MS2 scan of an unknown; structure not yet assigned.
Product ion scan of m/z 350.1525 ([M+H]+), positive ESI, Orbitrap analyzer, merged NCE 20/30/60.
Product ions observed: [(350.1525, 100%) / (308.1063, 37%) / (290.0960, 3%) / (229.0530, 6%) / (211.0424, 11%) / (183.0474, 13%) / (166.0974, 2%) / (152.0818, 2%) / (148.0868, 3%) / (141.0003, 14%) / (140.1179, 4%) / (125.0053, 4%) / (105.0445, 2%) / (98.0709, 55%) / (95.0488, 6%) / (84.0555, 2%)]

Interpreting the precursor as [M+H]+ gives M = 350.1525 - 1.0073, i.e. 349.1452 Da.
Candidates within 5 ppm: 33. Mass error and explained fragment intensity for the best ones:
C17H23N3O3S -2.3 ppm, 96%
C15H17F2N7O -3.0 ppm, 85%
C10H23N9OS2 -4.2 ppm, 87%
Flag: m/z 141.0003 has no C10H23N9OS2-derived formula; C17H23N3O3S gives C6H5O2S+.
Record: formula C17H23N3O3S; mass accuracy -2.3 ppm; RDBE 8; chosen by fragment support.
Product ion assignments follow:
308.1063 C14H18N3O3S+, loss of propene (C3H6)
211.0424 C10H11O3S+, loss of C7H13N3
183.0474 C9H11O2S+, loss of C8H13N3O
141.0003 C6H5O2S+, loss of C11H19N3O
140.1179 C7H14N3+, loss of C10H10O3S
125.0053 C6H5OS+, loss of C11H19N3O2
98.0709 C4H8N3+, loss of C13H16O3S
Observed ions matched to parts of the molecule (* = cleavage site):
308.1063 *n1nc(C)cc1NC(=O)CCCS(=O)(=O)c1ccccc1
211.0424 *C(=O)CCCS(=O)(=O)c1ccccc1
183.0474 *CCCS(=O)(=O)c1ccccc1
141.0003 *S(=O)(=O)c1ccccc1
Our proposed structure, Cc1cc(NC(=O)CCCS(=O)(=O)c2ccccc2)n(C(C)C)n1, matches the formula C17H23N3O3S.
